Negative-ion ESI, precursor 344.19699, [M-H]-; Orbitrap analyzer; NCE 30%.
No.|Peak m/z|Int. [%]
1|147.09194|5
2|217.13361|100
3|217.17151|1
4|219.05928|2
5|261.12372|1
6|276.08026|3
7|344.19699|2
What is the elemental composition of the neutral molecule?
C19H27N3O3
Contained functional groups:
amide; urea; benzene ring
Please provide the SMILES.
CC(C)C(=O)N1CCCc2ccc(NC(=O)NCC3CCCO3)cc21
